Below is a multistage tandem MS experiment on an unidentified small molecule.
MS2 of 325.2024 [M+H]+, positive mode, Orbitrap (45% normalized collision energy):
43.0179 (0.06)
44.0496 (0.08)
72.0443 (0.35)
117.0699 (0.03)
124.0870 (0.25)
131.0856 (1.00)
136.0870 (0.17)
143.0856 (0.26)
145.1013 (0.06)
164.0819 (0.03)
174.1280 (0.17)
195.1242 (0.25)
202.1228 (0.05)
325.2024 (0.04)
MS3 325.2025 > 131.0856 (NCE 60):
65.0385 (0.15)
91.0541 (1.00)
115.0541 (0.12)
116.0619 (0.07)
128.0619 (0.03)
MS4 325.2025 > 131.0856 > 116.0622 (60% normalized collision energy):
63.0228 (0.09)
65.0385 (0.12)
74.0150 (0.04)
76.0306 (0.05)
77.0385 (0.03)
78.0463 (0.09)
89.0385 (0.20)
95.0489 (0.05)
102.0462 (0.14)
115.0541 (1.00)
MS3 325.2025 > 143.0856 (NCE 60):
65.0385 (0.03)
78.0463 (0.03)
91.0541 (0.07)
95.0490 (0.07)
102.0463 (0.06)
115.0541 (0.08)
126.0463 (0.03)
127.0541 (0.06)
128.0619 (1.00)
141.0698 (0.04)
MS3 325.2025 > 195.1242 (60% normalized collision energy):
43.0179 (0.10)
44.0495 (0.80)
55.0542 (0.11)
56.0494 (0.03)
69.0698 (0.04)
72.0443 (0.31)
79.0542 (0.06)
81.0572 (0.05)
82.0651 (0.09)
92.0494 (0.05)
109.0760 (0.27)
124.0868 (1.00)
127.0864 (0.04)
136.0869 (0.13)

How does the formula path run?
C19H25N4O+ -(C9H14N4O)-> C10H11+ -(CH3)-> C9H8+
C19H25N4O+ -(C8H14N4O)-> C11H11+
C19H25N4O+ -(C10H10)-> C9H15N4O+
{"formula": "C19H24N4O", "smiles": "CN(C(=O)Cn1nnc2c1CCCC2)C1CCCc2ccccc21"}
